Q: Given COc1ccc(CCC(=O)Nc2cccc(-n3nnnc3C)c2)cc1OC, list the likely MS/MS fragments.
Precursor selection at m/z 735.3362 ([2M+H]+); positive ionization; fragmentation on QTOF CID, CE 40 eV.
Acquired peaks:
# LARGE (above 30% of base peak)
148.087 151.076 [C9H11O2+] 325.155 368.171 [C19H22N5O3+]
# MEDIUM (5-30%)
193.086 [C11H13O3+] 322.154
Ion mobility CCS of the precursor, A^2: 259.9
